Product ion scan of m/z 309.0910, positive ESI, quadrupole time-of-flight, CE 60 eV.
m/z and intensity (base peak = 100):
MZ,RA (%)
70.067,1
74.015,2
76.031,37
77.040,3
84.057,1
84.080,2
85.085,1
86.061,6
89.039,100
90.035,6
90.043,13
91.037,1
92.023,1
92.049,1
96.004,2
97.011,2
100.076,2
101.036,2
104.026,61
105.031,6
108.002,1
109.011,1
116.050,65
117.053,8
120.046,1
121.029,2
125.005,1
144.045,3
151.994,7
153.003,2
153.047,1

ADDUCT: [M+H]+
NEUTRAL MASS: 308.0831
PRECURSOR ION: C14H17N2O4S+
FRAGMENTS: 151.994 C7H4O2S+, 116.050 C8H6N+, 86.061 C4H8NO+, 77.040 C6H5+, 76.031 C6H4+
DIAGNOSTIC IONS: 77.040 = phenyl
FORMULA: C14H16N2O4S
RDBE: 8
GROUPS: sulfonamide; benzene ring; morpholine
SMILES: CC1COCCN1S(=O)(=O)c1ccccc1-c1ccno1
